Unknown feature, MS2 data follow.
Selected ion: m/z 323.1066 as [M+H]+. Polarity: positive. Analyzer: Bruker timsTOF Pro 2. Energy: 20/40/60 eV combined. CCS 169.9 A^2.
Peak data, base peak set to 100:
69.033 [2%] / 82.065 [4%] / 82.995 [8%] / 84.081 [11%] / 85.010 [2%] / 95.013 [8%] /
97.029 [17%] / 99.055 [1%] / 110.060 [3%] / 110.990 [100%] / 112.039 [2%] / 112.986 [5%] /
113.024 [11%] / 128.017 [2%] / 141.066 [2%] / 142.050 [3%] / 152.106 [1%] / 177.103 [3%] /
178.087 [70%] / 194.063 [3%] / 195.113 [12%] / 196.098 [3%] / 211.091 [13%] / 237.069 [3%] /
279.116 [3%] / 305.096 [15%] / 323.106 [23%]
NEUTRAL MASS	322.0987
FRAGMENTS	178.087 C10H12NO2+; 110.990 C5H3OS+; 97.029 C5H5O2+
FORMULA	C15H18N2O4S
NAME	1-[4-(thiophene-3-amido)piperidine-1-carbonyl]cyclopropane-1-carboxylic acid
SMILES	C1CC(NC(=O)c2ccsc2)CCN1C(=O)C1(C(=O)O)CC1
